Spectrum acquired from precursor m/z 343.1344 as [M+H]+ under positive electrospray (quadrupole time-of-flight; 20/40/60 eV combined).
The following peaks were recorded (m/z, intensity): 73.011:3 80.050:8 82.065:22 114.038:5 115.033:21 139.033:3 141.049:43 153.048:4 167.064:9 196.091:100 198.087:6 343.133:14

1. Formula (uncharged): C16H18N6OS
2. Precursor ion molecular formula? C16H19N6OS+
3. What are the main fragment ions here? 196.091 C9H14N3S+; 141.049 C6H9N2S+; 82.065 C5H8N+
4. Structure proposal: Cc1csc(N2CCN(Cc3nc(-c4ccccn4)no3)CC2)n1
